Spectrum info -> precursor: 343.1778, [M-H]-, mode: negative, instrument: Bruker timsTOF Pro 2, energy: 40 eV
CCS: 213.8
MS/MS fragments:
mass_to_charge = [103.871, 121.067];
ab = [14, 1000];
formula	C18H24N4O3
fragments	121.067 C8H9O-
smiles	Cc1cc(C)cc(OCCC(=O)Nc2cnn(CC(=O)N(C)C)c2)c1
